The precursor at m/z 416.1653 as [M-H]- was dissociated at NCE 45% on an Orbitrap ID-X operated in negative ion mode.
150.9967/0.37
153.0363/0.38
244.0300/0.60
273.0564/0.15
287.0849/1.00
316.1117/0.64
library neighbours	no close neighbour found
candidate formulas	C19H21F2N7O2 (+0.2 ppm), C21H27N3O4S (+0.8 ppm), C17H34F2NO2PS2 (-2.6 ppm), C14H21F6N7O (+3.4 ppm), C18H25F2N3O6 (+3.4 ppm); 63 CHNOPSFCl formulas within 5 ppm
formula	C21H27N3O4S
precursor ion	C21H26N3O4S-
fragments	316.1117 C16H18N3O2S-, 287.0849 C15H15N2O2S-, 244.0300 C12H8N2O2S-, 153.0363 C6H7N3S-, 150.9967 C6H3N2OS-
name	autogramin-2
smiles	CC(C)Oc1ccc(C(=O)Nc2nc3c(s2)CN(C(=O)OC(C)(C)C)CC3)cc1
